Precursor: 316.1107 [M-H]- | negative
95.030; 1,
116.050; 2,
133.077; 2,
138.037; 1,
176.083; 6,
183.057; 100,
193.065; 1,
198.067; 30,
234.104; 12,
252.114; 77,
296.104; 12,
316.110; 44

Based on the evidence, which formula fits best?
C16H16FN3O3
Q: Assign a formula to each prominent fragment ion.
296.104 C16H14N3O3-, 252.114 C15H14N3O-, 234.104 C15H12N3-, 198.067 C11H8N3O-, 176.083 C9H10N3O-
Identify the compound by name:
5-[1-(2-fluorobenzoyl)piperidin-2-yl]-1H-pyrazole-4-carboxylic acid
In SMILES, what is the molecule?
O=C(O)c1cn[nH]c1C1CCCCN1C(=O)c1ccccc1F
Instrument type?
Bruker timsTOF Pro 2
Which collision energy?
20 eV
CCS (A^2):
167.9
